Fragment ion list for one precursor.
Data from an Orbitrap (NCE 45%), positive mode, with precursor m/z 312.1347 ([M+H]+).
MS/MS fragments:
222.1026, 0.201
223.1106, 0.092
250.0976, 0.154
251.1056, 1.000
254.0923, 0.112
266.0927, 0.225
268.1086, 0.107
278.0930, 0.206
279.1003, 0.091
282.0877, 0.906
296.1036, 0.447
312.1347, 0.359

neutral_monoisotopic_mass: 311.1270
Formula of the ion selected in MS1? C17H18N3O3+
Main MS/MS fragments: 296.1036 C16H14N3O3+, 282.0877 C15H12N3O3+, 278.0930 C16H12N3O2+, 268.1086 C15H14N3O2+, 266.0927 C15H12N3O2+, 254.0923 C14H12N3O2+, 250.0976 C15H12N3O+, 222.1026 C14H12N3+
Which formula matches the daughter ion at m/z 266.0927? C15H12N3O2+
Interpret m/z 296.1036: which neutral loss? CH4
Formula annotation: C17H17N3O3
Double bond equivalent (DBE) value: 11
Functional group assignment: methoxy, aniline nitrogen, benzene ring, pyrimidine
Best-matching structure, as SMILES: COc1cc(Nc2ncnc3ccccc23)cc(OC)c1OC
